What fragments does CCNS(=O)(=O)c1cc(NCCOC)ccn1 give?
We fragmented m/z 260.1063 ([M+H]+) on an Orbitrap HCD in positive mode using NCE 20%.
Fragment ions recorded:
139.0867/18%|164.1185/4%|228.0806/11%|260.1068/100%
